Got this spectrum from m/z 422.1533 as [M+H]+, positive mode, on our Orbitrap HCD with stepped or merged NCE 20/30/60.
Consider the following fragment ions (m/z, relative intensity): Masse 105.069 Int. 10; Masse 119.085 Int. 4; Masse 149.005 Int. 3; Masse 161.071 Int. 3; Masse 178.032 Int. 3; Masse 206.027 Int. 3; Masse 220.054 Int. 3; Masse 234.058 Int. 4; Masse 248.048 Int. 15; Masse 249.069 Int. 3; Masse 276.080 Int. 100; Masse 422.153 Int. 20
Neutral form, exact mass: 421.1460. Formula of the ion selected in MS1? C23H24N3O3S+. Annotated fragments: 276.080 C13H14N3O2S+; 248.048 C11H10N3O2S+; 119.085 C9H11+; 105.069 C8H9+. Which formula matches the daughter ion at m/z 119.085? C9H11+. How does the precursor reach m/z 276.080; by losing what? C10H10O. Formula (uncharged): C23H23N3O3S. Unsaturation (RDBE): 14. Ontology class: Organoheterocyclic compounds > Benzoxazines > Benzoxazinones. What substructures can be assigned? amide, lactam, benzene ring, thiazole. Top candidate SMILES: c12cc(-c3csc(NC(=O)CCc4ccc(C)cc4)n3)ccc1OCC(=O)N2CC.
